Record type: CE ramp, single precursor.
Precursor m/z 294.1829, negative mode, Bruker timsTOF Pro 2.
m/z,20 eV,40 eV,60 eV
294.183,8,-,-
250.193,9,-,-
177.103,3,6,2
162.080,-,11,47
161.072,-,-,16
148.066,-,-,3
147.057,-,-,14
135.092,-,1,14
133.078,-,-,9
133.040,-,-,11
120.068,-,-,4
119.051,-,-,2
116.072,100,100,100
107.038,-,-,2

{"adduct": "[M-H]-", "fragments": "162.080 C9H10N2O-, 161.072 C9H9N2O-, 147.057 C8H7N2O-, 135.092 C8H11N2-, 116.072 C5H10NO2-", "formula": "C15H25N3O3", "name": "2-[2-(3,5-diethyl-1-methyl-1H-pyrazol-4-yl)-N-propylacetamido]acetic acid", "smiles": "CCCN(CC(=O)O)C(=O)Cc1c(CC)nn(C)c1CC"}
